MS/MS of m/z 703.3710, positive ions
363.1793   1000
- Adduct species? [2M+Na]+
- Formula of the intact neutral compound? C19H24N4O2
- Which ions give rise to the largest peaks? 363.1793 C19H24N4NaO2+
- Instrument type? Bruker timsTOF Pro 2
- CE: 20/40/60 eV combined
- Collision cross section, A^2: 262.9
